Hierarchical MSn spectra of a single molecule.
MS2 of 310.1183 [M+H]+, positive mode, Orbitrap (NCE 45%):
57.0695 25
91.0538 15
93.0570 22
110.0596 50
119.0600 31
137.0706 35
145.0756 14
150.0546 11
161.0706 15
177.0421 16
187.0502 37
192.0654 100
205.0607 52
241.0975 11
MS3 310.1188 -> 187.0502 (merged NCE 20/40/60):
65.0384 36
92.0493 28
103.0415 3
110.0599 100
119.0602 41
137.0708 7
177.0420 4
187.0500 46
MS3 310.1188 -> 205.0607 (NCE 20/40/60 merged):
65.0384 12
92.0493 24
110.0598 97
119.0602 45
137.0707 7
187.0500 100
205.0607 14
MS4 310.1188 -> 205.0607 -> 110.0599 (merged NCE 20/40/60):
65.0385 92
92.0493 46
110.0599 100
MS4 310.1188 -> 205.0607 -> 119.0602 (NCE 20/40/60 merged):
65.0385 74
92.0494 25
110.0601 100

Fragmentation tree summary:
C17H16N3O3+ -(C7H9NO)-> C10H7N2O2+
Chemical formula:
C17H15N3O3
Connectivity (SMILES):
COc1ccccc1NC(=O)c1cnc2ccc(C)cn2c1=O
